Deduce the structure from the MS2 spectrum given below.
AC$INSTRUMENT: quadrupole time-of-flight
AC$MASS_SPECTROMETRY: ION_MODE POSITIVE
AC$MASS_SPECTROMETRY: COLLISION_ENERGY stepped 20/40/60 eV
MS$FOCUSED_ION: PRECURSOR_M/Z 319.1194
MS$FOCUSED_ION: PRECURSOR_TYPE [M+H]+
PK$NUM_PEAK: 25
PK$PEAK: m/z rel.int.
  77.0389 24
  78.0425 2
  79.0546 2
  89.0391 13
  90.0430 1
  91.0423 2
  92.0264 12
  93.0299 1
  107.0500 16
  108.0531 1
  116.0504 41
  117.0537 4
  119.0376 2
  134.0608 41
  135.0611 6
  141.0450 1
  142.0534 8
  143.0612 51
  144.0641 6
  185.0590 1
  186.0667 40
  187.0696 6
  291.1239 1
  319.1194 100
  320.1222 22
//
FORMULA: C18H14N4O2
SMILES: O=c1nc2c3cccc(C)c3ncn2nc1-c1ccc(OC)cc1
